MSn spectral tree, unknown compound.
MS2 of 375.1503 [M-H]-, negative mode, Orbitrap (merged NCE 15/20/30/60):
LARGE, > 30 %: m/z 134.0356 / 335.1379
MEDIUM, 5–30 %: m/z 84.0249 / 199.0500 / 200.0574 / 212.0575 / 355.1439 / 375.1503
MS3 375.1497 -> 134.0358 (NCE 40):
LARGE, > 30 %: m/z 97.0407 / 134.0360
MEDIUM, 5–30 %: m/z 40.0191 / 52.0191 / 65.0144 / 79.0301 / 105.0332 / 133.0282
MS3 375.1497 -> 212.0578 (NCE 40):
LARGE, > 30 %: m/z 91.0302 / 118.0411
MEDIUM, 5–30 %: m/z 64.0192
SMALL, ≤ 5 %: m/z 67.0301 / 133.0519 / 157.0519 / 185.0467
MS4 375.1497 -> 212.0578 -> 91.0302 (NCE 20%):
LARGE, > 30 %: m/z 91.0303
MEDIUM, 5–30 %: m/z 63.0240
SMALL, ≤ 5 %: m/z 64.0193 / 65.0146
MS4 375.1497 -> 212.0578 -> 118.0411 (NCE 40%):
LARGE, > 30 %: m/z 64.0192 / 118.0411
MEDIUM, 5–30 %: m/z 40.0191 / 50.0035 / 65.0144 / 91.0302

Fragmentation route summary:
C16H17F2N8O- -(C10H13F2N5)-> C6H4N3O-
C16H17F2N8O- -(C6H11F2N3)-> C10H6N5O- -(C5H3N3O)-> C5H3N2-
1. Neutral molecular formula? C16H18F2N8O
2. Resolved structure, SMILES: N(C(=O)c1ccnn1CC(F)F)c1cnn(Cc2nnc3n2CCCC3)c1
